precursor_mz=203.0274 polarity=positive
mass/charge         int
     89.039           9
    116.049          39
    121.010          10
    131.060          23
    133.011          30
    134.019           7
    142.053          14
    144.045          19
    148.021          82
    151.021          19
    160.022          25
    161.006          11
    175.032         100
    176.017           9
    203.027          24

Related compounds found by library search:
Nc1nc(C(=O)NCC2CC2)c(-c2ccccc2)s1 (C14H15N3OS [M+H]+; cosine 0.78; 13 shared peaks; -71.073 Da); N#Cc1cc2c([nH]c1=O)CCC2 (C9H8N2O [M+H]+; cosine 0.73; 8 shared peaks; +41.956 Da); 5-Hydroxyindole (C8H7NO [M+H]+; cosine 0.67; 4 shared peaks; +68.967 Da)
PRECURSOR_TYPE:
[M+H-H2O]+
Possible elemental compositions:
C10H8N2O2S (+0.2 ppm), C8H2F2N6 (-1.0 ppm), C5H11F2O5P (-2.4 ppm), C8H10FO4P (+2.8 ppm), C5H9ClN6S (+4.1 ppm); 10 CHNOPSFCl formulas within 5 ppm
Which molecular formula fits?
C10H8N2O2S
Exercise: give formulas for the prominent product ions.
176.017 C9H6NOS+, 175.032 C9H7N2S+, 160.022 C9H6NS+
Elucidated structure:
Nc1nc(C(=O)O)c(-c2ccccc2)s1
MS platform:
Orbitrap ID-X
Which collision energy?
20% (normalized)
